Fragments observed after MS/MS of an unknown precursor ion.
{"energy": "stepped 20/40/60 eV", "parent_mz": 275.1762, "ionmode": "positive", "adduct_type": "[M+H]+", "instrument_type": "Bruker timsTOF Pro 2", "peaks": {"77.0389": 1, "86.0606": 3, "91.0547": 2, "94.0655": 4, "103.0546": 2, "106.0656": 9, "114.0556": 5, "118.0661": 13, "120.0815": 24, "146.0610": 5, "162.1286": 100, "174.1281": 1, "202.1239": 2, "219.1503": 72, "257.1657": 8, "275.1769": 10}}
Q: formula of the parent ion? C16H23N2O2+. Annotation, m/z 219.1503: C13H19N2O+. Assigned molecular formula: C16H22N2O2. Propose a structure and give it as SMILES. CCC(=O)NCC(=O)N1CCCC(C)c2ccccc21. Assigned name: N-[2-(5-methyl-2,3,4,5-tetrahydro-1H-1-benzazepin-1-yl)-2-oxoethyl]propanamide.
